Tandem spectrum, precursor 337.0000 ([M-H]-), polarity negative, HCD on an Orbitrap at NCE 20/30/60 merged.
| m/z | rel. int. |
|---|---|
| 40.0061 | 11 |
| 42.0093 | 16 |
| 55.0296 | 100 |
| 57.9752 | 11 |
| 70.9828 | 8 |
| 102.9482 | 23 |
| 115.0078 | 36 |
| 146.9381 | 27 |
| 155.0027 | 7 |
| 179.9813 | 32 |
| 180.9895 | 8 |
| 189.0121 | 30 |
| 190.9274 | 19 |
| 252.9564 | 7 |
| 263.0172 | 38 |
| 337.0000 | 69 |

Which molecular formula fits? C11H10N6OS3. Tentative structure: Cn1nnnc1SCC(=O)Nc1nc(-c2cccs2)cs1.
